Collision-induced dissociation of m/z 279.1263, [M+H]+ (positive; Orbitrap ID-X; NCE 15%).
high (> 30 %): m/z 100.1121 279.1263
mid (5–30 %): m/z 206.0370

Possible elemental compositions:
C10H16F2N4O3 (-0.1 ppm), C15H19ClN2O (+1.6 ppm), C13H18N4OS (-4.0 ppm); 11 CHNOPSFCl formulas within 5 ppm
Provide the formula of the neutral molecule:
C15H19ClN2O
Fragment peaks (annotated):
206.0370 C11H9ClNO+; 100.1121 C6H14N+
Putative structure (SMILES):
CCN(CC)CCOc1ccc(Cl)c2cccnc12
What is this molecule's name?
2-((5-Chloroquinolin-8-yl)oxy)-N,N-diethylethan-1-amine
